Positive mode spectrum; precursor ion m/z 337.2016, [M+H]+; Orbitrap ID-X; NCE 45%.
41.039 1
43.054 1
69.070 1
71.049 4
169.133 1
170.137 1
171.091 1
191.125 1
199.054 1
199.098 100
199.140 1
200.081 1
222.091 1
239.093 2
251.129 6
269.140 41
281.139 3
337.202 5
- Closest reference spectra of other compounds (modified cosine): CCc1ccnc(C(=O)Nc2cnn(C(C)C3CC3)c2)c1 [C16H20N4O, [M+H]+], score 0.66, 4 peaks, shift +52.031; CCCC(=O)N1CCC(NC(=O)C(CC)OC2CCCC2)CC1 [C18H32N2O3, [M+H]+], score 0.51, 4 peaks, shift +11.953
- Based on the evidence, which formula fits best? C20H24N4O
- List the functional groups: benzene ring, pyridine
- Give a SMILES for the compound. CCCc1nc(-c2cc3ccc(C)cc3nc2NC2CCCC2)no1
